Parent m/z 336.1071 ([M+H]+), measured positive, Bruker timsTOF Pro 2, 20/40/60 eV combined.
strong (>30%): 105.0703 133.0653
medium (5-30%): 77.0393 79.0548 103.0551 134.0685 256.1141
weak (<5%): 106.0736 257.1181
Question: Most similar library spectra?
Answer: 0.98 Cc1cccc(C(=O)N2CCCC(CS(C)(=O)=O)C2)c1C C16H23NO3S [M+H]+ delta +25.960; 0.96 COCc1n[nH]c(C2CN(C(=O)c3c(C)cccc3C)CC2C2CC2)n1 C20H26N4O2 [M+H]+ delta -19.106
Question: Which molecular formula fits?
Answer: C17H18FNO3S
Question: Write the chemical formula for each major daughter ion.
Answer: 256.1141 C16H15FNO+, 133.0653 C9H9O+, 105.0703 C8H9+
Question: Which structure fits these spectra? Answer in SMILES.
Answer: Cc1cccc(C(=O)Nc2ccc(CS(C)(=O)=O)c(F)c2)c1C
